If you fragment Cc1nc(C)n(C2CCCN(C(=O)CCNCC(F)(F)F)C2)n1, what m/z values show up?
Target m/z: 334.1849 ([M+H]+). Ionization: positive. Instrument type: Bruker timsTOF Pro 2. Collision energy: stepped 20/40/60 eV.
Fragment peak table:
strong (>30%): 84.0806 334.1852 126.0916
medium (5-30%): 235.1555 237.1209 112.0371 98.0715 138.0917
weak (<5%): 92.0308 223.1560
